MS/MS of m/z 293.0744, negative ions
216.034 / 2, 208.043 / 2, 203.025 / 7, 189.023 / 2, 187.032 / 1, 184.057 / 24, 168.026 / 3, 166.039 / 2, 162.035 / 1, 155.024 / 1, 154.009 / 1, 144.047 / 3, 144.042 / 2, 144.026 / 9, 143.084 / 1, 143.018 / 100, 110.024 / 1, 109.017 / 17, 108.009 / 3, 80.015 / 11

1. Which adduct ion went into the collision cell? [M-H]-
2. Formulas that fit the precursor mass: C14H12F2N2O3 (+0.3 ppm), C11H16ClF5O (+2.4 ppm), C7H17F2N2O6P (+8.3 ppm); 53 CHNOPSFCl formulas within 10 ppm
3. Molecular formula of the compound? C14H12F2N2O3
4. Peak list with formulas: 143.018 C6H3F2NO-; 109.017 C5H3NO2-; 80.015 C4H2NO-
5. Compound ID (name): 1-(6,7-difluoro-2-methyl-3,4-dihydro-2H-1,4-benzoxazin-4-yl)-2-(1,2-oxazol-3-yl)ethan-1-one
6. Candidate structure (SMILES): CC1CN(C(=O)Cc2ccon2)c2cc(F)c(F)cc2O1
7. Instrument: Bruker timsTOF Pro 2
8. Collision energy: 40 eV
9. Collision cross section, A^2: 170.0
